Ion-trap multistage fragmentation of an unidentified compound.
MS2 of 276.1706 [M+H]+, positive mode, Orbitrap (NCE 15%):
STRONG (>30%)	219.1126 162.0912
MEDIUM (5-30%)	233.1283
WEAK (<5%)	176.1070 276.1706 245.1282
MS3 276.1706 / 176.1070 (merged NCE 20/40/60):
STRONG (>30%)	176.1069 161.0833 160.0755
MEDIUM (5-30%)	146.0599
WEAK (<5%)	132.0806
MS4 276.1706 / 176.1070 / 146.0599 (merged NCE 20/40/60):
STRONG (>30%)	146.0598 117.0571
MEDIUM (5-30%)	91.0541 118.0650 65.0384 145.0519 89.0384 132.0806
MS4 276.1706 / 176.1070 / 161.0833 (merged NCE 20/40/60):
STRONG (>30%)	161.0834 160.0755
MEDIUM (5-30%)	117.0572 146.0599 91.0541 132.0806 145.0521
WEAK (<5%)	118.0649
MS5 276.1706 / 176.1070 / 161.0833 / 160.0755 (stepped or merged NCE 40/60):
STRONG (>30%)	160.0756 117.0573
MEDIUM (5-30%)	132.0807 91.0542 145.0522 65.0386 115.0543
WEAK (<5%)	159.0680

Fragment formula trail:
C15H22N3O2+, minus C4H8N2O gives C11H14NO+, minus C2H6 gives C9H8NO+
C15H22N3O2+, minus C4H8N2O gives C11H14NO+, minus CH3 gives C10H11NO+, minus H gives C10H10NO+
formula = C15H21N3O2
np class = Alkaloids > Tryptophan alkaloids
smiles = CNC(=O)Oc1ccc2c(c1)C1(C)CCN(C)C1N2C
name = physostigmine
